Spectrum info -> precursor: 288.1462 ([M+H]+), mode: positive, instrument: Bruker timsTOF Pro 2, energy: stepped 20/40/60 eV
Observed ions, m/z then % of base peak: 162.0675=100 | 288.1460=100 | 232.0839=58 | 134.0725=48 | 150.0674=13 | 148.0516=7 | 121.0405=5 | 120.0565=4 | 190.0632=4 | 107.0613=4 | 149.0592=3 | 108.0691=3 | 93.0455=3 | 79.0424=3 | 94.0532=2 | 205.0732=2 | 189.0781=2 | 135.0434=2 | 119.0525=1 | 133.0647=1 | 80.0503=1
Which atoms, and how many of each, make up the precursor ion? C14H18N5O2+. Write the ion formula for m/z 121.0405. C6H5N2O+. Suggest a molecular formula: C14H17N5O2. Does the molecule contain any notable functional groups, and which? pyridine; imidazole. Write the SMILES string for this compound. CC(C)Cc1noc(Cn2c(=O)n(C)c3ccncc32)n1.
